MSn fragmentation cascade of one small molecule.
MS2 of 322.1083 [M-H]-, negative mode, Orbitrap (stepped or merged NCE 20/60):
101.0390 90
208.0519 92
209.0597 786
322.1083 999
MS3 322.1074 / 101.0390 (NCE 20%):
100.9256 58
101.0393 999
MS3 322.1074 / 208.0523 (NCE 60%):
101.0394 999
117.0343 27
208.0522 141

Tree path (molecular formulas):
C19H16NO4-, minus C5H8NO2 gives C14H8O2-
So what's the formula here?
C19H17NO4
Structural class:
Phenylpropanoids and polyketides / 2-arylbenzofuran flavonoids
Candidate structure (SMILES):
O=C(c1c(-c2ccccc2)oc2ccc(O)cc12)N1CCOCC1
